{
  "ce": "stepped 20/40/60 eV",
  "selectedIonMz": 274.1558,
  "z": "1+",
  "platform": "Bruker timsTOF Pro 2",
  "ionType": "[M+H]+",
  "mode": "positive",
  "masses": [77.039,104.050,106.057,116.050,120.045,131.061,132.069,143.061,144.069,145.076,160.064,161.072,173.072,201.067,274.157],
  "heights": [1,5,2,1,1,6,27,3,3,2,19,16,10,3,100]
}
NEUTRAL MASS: 273.1477
FRAGMENTS: 201.067 C11H9N2O2+, 173.072 C10H9N2O+, 161.072 C9H9N2O+, 160.064 C9H8N2O+, 132.069 C8H8N2+, 131.061 C8H7N2+
NEUTRAL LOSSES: C4H11N (diethylamine) to 201.067
FORMULA: C15H19N3O2
GROUPS: amide; benzene ring; imidazole
SMILES: CCN(CC)C(=O)COc1cccc(-n2ccnc2)c1
